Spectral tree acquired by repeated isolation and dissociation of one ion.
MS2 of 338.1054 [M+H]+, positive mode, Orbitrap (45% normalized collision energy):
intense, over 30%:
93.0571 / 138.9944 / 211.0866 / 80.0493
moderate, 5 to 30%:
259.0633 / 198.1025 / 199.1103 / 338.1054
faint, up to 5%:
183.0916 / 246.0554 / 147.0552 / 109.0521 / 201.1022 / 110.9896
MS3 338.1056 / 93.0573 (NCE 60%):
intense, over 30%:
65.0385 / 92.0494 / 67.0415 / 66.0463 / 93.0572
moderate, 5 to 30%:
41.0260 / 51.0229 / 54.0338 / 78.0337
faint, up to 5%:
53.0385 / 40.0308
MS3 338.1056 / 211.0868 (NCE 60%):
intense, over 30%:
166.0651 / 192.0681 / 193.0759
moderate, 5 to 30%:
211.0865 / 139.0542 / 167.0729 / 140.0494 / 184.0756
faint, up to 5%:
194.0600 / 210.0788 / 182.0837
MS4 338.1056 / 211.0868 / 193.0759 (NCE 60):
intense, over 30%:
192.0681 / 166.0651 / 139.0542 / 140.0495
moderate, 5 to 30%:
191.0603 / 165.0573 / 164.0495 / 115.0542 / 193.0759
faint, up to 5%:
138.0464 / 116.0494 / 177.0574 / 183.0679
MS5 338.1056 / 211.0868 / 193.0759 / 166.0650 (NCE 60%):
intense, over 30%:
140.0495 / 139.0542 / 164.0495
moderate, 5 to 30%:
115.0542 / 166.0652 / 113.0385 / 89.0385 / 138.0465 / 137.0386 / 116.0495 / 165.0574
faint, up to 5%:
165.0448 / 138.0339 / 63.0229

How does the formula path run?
C19H17ClN3O+, minus C13H10ClN2O gives C6H7N+
C19H17ClN3O+, minus C6H6ClN gives C13H11N2O+, minus H2O gives C13H9N2+, minus CHN gives C12H8N+
1. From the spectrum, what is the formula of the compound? C19H16ClN3O
2. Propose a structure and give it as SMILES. O=C(Nc1cccc(NCc2ccncc2)c1)c1ccccc1Cl
